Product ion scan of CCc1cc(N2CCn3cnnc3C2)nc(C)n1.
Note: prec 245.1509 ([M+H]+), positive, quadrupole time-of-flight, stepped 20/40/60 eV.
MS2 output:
245.152 -> 100
191.130 -> 37
164.119 -> 27
162.103 -> 5
151.110 -> 5
150.105 -> 8
137.108 -> 10
136.100 -> 5
123.092 -> 7
122.085 -> 11
107.062 -> 10
97.077 -> 4
